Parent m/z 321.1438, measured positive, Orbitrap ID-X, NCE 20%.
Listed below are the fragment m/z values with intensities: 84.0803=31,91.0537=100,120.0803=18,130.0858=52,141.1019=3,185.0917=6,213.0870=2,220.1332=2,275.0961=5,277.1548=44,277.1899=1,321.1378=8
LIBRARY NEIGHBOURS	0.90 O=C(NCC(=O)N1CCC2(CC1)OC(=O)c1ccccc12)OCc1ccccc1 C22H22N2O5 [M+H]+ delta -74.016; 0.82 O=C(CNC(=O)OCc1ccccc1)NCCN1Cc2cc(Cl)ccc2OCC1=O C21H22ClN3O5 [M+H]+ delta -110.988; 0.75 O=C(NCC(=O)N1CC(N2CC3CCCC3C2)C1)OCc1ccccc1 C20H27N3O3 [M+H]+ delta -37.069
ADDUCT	[M+H]+
NEUTRAL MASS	320.1372
FORMULA	C16H20N2O5
FRAGMENTS	277.1548 C15H21N2O3+, 130.0858 C6H12NO2+, 120.0803 C8H10N+, 91.0537 C7H7+, 84.0803 C5H10N+
SMILES	CC1(C(=O)O)CCCN1C(=O)CNC(=O)OCc1ccccc1
